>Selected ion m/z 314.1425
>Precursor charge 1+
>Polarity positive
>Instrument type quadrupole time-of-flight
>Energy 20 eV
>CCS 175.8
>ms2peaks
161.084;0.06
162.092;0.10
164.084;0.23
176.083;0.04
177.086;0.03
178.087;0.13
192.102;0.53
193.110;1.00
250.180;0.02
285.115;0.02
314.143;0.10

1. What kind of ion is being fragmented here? [M+H]+
2. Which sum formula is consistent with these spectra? C15H23NO4S
3. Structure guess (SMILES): CCCCS(=O)(=O)N1CCc2cc(OC)c(OC)cc2C1
